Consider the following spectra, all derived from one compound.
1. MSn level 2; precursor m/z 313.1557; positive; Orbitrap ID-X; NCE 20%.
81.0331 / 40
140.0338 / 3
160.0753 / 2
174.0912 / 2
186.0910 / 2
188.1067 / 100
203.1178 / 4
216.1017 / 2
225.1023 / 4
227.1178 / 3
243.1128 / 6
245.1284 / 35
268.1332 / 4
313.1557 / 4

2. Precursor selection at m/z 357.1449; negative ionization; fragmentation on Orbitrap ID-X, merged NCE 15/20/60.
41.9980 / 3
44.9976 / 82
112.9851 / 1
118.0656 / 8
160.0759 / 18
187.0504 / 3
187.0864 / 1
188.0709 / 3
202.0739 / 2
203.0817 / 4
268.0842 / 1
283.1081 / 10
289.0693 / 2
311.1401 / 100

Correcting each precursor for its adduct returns 312.1484 from 313.1557 as [M+H]+, 312.1467 from 357.1449 as [M+HCOO]-.
FORMULA	C18H20N2O3
FRAGMENTS	from the [M+HCOO]- precursor, 311.1401 C18H19N2O3-; 283.1081 C16H15N2O3-; 203.0817 C11H11N2O2-; 160.0759 C10H10NO-; 118.0656 C8H8N-
NAME	1-(4-ACETAMIDOPHENYL)-N-[(FURAN-2-YL)METHYL]CYCLOBUTANE-1-CARBOXAMIDE
SMILES	CC(=O)Nc1ccc(C2(C(=O)NCc3ccco3)CCC2)cc1
